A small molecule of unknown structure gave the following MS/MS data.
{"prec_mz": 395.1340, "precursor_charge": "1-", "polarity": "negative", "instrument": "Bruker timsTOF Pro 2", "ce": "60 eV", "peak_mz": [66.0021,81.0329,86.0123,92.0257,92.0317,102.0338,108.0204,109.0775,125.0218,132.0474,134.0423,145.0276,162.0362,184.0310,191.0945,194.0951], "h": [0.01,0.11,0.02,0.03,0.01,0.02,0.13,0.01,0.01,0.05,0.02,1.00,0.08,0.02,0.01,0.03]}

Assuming [M-H]-, subtracting the adduct gives 395.1340 + 1.0073 = 396.1413 Da for the neutral.
Formula: C18H19F3N4O3, +0.9 ppm, RDBE 10 (one of 145 candidates at 10 ppm).
Interpretation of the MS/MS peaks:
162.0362 C9H5FNO-, loss of C9H13F2N3O2
145.0276 C7H4F3-, loss of C11H14N4O3
108.0204 C4H2N3O-, loss of C14H16F3NO2
92.0257 C4H2N3-, loss of C14H16F3NO3
Cleavage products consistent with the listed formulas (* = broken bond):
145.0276 *c1ccccc1C(F)(F)F
108.0204 *C(=O)Nc1cnn(*)c1
92.0257 *Cn1cc(N*)cn1
Structure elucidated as O=C(CNC(=O)c1ccccc1C(F)(F)F)Nc1cnn(CC2CCCO2)c1; its formula is C18H19F3N4O3.
